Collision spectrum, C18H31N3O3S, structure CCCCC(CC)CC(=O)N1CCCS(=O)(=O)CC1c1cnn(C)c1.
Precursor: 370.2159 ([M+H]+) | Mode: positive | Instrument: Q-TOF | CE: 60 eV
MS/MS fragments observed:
107.061|100.0 C6H7N2+,109.076|32.3 C6H9N2+,171.024|14.8,103.055|7.8,111.057|7.7,66.033|6.5 C4H4N+,107.017|6.2 C3H7O2S+,122.096|5.8 C8H12N+
CCS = 277.9
